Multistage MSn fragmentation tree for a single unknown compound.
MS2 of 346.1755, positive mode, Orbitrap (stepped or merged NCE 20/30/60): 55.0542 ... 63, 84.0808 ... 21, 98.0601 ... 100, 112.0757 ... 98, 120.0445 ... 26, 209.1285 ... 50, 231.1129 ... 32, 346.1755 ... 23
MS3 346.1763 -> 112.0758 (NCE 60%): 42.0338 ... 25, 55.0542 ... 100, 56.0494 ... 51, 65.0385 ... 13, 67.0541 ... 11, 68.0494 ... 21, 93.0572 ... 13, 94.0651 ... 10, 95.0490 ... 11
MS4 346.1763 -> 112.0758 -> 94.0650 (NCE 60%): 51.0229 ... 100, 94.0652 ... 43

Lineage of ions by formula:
C18H24N3O4+ -(C12H14N2O3)-> C6H10NO+ -(H2O)-> C6H8N+
Precursor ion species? [M+H]+. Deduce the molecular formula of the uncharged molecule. C18H23N3O4. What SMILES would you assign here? O=C(O)c1ccc(NC(=O)C2CCN(C(=O)N3CCCC3)CC2)cc1.
